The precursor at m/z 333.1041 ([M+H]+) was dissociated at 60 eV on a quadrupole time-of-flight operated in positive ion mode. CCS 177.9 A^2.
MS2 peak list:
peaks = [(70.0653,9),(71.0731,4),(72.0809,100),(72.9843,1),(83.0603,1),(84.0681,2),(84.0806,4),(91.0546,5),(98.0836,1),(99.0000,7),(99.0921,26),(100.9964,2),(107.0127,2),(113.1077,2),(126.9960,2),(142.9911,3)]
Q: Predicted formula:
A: C14H21ClN2O3S
Q: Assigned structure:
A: CCOc1cc(S(=O)(=O)N2CCN(CC)CC2)ccc1Cl
Q: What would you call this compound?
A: 1-(4-chloro-3-ethoxybenzenesulfonyl)-4-ethylpiperazine
